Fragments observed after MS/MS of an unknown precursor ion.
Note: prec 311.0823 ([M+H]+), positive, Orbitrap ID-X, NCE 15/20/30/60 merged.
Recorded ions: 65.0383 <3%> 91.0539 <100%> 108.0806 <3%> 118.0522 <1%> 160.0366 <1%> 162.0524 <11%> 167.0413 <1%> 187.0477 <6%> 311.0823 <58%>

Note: [M+H]+ assumed; M = 311.0823 - 1.0073 = 310.0750 Da.
formula_candidates=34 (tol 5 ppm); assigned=C15H13F3N2S; error=-0.4 ppm; rdbe=9
Main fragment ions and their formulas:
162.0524 C7H7F3N+, loss of C8H7NS
91.0539 C7H7+, loss of C8H7F3N2S; benzyl/tropylium
These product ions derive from FC(F)(F)c1cccc(NC(=S)NCc2ccccc2)c1, molecular formula C15H13F3N2S.
